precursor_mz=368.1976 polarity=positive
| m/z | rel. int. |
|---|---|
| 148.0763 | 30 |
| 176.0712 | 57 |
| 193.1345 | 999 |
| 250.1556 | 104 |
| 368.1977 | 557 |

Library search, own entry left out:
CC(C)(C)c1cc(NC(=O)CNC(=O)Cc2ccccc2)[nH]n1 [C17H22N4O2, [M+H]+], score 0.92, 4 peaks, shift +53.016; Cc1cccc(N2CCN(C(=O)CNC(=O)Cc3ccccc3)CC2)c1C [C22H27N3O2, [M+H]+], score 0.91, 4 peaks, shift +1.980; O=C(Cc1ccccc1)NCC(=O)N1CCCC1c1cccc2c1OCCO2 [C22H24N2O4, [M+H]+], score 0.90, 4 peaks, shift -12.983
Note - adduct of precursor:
[M+H]+
Neutral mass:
367.1896
Formula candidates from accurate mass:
C14H25N9OS (+0.1 ppm), C21H25N3O3 (+2.0 ppm), C19H30NO4P (-2.5 ppm), C11H23F2N9O3 (+3.1 ppm), C18H29N3O3S (-7.2 ppm); 49 CHNOPSFCl formulas within 10 ppm
Neutral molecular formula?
C21H25N3O3
What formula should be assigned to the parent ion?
C21H26N3O3+
Suggested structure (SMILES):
COc1ccccc1N1CCN(C(=O)CNC(=O)Cc2ccccc2)CC1
Which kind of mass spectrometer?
Bruker timsTOF Pro 2
Which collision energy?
20 eV
Collision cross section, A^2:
185.3
